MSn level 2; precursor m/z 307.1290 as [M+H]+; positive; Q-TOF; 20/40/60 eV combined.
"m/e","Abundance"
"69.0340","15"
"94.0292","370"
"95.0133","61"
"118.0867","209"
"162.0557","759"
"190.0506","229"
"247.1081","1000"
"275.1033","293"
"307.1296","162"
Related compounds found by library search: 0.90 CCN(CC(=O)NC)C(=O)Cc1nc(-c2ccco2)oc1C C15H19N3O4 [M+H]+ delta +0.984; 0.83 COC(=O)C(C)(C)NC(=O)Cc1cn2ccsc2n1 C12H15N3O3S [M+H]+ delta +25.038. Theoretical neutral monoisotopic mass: 306.1216. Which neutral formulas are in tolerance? C7H20ClFN6O4 (-0.4 ppm), C15H18N2O5 (+0.5 ppm), C21H16F2 (-0.9 ppm), C15H21ClF2O2 (+6.2 ppm); 41 CHNOPSFCl formulas within 10 ppm. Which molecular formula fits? C15H18N2O5. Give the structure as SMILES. N(C)(C(=O)Cc1nc(-c2ccco2)oc1C)C(C)C(=O)OC. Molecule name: methyl 2-{2-[2-(furan-2-yl)-5-methyl-1,3-oxazol-4-yl]-N-methylacetamido}propanoate.
